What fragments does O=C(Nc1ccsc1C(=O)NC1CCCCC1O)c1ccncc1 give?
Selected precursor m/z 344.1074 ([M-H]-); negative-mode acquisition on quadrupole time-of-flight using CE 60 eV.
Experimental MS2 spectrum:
strong (>30%): 123.9860 [C5H2NOS-] 175.0333 [C9H7N2S-] 201.0129 [C10H5N2OS-] 78.0346 [C5H4N-] 176.0176 [C9H6NOS-]
medium (5-30%): 174.0259 [C9H6N2S-] 203.0286 [C10H7N2OS-] 148.0221 [C8H6NS-] 148.0101 [C7H4N2S-] 95.9908 [C4H2NS-] 124.0222 [C6H6NS-] 141.0452
weak (<5%): 173.0178 [C9H5N2S-] 169.0408 149.0176 [C7H5N2S-] 147.0152 [C8H5NS-]
CCS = 179.6
